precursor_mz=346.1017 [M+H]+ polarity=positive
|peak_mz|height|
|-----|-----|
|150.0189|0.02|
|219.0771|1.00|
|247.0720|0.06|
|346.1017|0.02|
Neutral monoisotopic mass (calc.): 345.0936
Formula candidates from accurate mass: C12H17ClFN7S (+1.6 ppm), C14H14F3N3O4 (+2.3 ppm), C17H11N7O2 (-8.7 ppm); 83 CHNOPSFCl formulas within 10 ppm
Which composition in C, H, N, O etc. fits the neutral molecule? C14H14F3N3O4
Can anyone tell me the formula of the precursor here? C14H15F3N3O4+
What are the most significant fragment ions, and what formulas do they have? 247.0720 C12H11N2O4+
Connectivity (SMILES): N(CC(F)(F)F)C(=O)C1CCCN1C(=O)c1ccc(C(=O)O)cn1
Instrument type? Bruker timsTOF Pro 2
Energy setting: 20 eV
CCS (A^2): 175.2
